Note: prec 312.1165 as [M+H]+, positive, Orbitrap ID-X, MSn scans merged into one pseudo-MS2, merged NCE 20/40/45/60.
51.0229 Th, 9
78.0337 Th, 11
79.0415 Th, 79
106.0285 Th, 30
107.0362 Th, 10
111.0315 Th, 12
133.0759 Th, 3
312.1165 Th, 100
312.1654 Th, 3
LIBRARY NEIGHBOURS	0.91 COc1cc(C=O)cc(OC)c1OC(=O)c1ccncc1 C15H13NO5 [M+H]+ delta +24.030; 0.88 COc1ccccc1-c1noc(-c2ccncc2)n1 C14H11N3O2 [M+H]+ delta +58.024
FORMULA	C17H17N3OS
PRECURSOR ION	C17H18N3OS+
GROUPS	amide; nitrile; pyridine; thiophene
SMILES	CCC1CCc2c(sc(NC(=O)c3ccncc3)c2C#N)C1
NAME	N-(3-cyano-6-ethyl-4,5,6,7-tetrahydro-1-benzothiophen-2-yl)pyridine-4-carboxamide
